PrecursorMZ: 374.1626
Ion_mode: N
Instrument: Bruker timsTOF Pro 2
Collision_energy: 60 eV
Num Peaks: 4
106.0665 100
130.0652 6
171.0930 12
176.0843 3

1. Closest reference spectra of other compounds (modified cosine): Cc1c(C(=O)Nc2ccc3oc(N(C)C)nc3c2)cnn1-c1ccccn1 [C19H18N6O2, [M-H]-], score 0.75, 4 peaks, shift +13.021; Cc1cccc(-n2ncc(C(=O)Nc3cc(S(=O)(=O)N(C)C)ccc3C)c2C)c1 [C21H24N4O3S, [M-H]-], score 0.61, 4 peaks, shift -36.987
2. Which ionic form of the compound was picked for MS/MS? [M-H]-
3. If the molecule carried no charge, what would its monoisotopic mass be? 375.1695
4. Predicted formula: C21H21N5O2
5. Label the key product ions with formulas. 171.0930 C11H11N2-, 130.0652 C9H8N-, 106.0665 C7H8N-
6. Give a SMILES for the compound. Cc1cccc(-n2ncc(C(=O)Nc3cccc(N4CCNC4=O)c3)c2C)c1
